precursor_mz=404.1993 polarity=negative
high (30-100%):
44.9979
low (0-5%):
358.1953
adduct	[M+HCOO]-
formula	C20H26FN3O2
precursor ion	C21H27FN3O4-
groups	amide, urea, benzene ring, piperidine, aryl fluoride
smiles	O=C(NCC1(c2ccc(F)cc2)CC1)NC1CCN(C(=O)C2CC2)CC1
instrument	Orbitrap ID-X
collision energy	NCE 20
